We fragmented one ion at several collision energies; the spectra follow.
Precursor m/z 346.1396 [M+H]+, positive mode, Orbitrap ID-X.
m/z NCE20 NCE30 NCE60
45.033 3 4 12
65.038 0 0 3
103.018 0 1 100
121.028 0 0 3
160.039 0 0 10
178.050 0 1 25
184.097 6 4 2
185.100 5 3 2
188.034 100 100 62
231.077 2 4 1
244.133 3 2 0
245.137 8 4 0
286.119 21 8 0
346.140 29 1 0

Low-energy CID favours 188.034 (C10H6NO3+), whereas high-energy CID favours 103.018 (C7H3O+).
Composition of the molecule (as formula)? C17H19N3O5. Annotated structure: COCC(=O)N1CCN(C(=O)c2ccc3c(c2)C(=O)N(C)C3=O)CC1.
